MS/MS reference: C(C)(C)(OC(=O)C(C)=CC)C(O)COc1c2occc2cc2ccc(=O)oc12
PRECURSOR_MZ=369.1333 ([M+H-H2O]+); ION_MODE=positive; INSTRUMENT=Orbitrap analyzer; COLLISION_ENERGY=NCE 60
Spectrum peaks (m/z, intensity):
55.0542 100
65.0385 4
67.0541 12
83.0490 24
89.0385 13
101.0596 5
117.0334 5
129.0335 11
131.0492 5
145.0285 34
147.0442 12
157.0285 18
158.0360 2
171.0444 10
171.0808 4
173.0236 78
175.0393 5
199.0394 7
201.0184 12
203.0342 16
